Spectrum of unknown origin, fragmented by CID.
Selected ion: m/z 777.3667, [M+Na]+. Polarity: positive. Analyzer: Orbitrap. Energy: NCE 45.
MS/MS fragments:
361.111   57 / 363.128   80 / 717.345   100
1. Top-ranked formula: C38H58O15
2. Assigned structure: COC1C(O)C(C)OC(OC2C(CO)OC(OC3CC4CCC5C(CCC6(C)C(C7=CC(=O)OC7)CCC56O)C4(C)C(OC(C)=O)C3)C(O)C2O)C1O
